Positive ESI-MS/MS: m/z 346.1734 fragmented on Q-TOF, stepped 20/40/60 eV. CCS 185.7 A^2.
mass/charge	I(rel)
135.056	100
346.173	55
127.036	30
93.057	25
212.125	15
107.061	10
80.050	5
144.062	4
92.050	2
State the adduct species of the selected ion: [M+H]+
What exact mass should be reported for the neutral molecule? 345.1653
Neutral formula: C19H21F2N3O
Determine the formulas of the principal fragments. 212.125 C12H16F2N+; 135.056 C7H7N2O+; 127.036 C7H5F2+; 107.061 C6H7N2+; 93.057 C6H7N+
How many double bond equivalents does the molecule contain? 10
Detected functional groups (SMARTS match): urea; benzene ring; pyridine; aryl fluoride
Structure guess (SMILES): c1cc(F)c(CN(C(=O)NCc2ccncc2)C2CCCC2)cc1F
